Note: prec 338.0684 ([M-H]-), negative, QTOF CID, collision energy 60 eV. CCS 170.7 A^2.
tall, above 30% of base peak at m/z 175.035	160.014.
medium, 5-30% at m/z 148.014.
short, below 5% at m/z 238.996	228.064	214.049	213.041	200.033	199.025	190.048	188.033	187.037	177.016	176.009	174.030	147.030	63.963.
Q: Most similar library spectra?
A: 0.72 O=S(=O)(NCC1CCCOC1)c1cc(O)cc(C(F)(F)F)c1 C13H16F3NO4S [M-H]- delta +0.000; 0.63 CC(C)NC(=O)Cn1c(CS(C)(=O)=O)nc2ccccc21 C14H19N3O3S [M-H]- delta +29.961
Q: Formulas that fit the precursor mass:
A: C13H16F3NO4S (+1.4 ppm), C13H20Cl2FN3S (+5.2 ppm), C9H16F3NO9 (-6.0 ppm), C11H19ClF4NO2P (-6.3 ppm), C10H18Cl2F3N3O2 (+8.4 ppm); 86 CHNOPSFCl formulas within 10 ppm
Q: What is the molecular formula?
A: C13H16F3NO4S
Q: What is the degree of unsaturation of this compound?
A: 5
Q: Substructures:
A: methoxy; sulfonamide; benzene ring; trifluoromethyl
Q: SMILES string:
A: COc1cc(C(F)(F)F)cc(S(=O)(=O)NC2(C)CCOC2)c1
